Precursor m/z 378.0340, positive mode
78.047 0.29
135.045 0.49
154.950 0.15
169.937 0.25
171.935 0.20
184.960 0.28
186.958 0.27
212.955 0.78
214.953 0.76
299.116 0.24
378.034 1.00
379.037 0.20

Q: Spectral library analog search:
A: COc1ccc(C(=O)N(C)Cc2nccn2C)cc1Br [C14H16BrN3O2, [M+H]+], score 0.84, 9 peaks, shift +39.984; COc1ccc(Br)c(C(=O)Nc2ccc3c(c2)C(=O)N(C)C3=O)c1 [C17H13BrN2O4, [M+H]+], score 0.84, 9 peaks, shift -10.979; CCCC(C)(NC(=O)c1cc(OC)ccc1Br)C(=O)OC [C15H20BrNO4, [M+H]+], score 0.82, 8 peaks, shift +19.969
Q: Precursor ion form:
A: [M+H]+
Q: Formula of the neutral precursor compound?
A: C17H16BrNO4
Q: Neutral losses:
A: Br (a bromine radical) to 299.116
Q: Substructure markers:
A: 135.045 = methylenedioxybenzyl or methoxybenzoyl
Q: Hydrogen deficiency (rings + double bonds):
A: 10
Q: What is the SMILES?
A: COc1ccc(Br)c(C(=O)Nc2ccc3c(c2)OCCCO3)c1
Q: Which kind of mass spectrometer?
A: Bruker timsTOF Pro 2
Q: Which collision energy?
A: stepped 20/40/60 eV
Q: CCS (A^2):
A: 179.3
